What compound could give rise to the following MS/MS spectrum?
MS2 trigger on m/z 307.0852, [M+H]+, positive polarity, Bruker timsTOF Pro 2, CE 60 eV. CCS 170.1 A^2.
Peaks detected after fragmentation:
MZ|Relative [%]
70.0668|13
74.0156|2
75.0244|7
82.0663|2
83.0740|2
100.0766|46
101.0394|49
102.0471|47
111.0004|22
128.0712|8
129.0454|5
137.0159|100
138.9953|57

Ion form [M+H]+; neutral M computed as 307.0852 - 1.0073 = 306.0779.
Formula: C15H15ClN2O3, +2.6 ppm, RDBE 9 (one of 69 candidates at 10 ppm).
Fragment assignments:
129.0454 C8H5N2+, loss of C7H11ClO3
128.0712 C6H10NO2+, loss of C9H6ClNO
111.0004 C6H4Cl+, loss of C9H12N2O3
100.0766 C5H10NO+, loss of C10H6ClNO2
75.0244 C6H3+, loss of C9H13ClN2O3
70.0668 C4H8N+, loss of C11H8ClNO3; pyrrolinium (proline/pyrrolidine immonium)
Which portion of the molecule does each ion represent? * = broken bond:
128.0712 *CN1CCCC1C(=O)O
111.0004 *c1ccccc1Cl
100.0766 *C(=O)C1CCCN1*
75.0244 *c1ccccc1*
Compound: O=C(O)C1CCCN1Cc1ncc(-c2ccccc2Cl)o1; Formula: C15H15ClN2O3
